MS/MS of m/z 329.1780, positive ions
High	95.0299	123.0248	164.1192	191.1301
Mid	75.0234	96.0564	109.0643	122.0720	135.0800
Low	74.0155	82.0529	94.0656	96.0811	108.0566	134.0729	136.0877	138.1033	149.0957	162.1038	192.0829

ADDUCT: [M+H]+
FORMULA: C18H21FN4O
FRAGMENTS: 123.0248 C7H4FO+; 95.0299 C6H4F+; 75.0234 C6H3+
SMILES: c1ccc(F)c(C(=O)N2CCn3c(C4CCCC4)nnc3C2C)c1
INSTRUMENT: Bruker timsTOF Pro 2
COLLISION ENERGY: 60 eV
CCS: 179.2
